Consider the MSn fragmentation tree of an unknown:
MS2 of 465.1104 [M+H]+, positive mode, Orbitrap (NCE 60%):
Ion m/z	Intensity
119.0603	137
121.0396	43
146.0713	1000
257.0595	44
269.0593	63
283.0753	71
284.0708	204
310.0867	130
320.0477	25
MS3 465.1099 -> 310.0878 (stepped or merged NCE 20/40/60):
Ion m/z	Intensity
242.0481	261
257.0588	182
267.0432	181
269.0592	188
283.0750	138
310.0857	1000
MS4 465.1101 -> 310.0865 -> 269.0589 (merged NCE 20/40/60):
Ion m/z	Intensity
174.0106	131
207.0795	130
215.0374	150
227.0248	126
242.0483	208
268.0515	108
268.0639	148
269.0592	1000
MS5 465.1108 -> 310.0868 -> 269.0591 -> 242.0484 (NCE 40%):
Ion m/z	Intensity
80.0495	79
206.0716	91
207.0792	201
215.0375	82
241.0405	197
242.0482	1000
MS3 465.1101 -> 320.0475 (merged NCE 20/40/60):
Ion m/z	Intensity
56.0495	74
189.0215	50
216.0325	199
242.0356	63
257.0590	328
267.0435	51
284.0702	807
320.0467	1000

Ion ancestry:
C22H19Cl2N8+ -(C8H7N3)-> C14H12Cl2N5+
formula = C22H18Cl2N8
smiles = Cc1cnc(-c2cnc(NCCNc3ccc(C#N)cn3)nc2-c2ccc(Cl)cc2Cl)[nH]1
